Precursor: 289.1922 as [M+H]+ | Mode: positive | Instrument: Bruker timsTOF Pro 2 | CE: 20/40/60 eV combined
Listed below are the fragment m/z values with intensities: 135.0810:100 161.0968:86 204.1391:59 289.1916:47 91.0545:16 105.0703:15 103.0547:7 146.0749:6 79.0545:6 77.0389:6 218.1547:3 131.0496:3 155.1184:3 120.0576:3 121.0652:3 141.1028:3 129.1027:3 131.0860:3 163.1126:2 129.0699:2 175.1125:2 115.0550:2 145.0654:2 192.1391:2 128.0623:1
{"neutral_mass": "288.1838", "precursor_ion": "C17H25N2O2+", "fragments": "204.1391 C13H18NO+, 161.0968 C11H13O+, 146.0749 C10H10O+, 135.0810 C9H11O+, 105.0703 C8H9+, 103.0547 C8H7+, 91.0545 C7H7+, 79.0545 C6H7+", "diagnostic_ions": "91.0545 = benzyl/tropylium; 77.0389 = phenyl", "formula": "C17H24N2O2", "rdbe": "7", "groups": "amide, methoxy, tertiary amine, benzene ring", "smiles": "C=CCNC(=O)C(C)N1CCCc2cc(OC)ccc2C1"}
